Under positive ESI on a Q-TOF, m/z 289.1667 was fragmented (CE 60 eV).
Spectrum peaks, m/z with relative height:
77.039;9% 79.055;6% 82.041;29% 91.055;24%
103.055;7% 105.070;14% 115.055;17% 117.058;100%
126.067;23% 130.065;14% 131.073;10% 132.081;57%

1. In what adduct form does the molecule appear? [M+H]+
2. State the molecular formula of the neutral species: C15H20N4O2
3. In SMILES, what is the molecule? COCCc1ccccc1NCc1nnc2n1CCOC2
4. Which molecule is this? 2-(2-methoxyethyl)-N-({5H,6H,8H-[1,2,4]triazolo[3,4-c][1,4]oxazin-3-yl}methyl)aniline
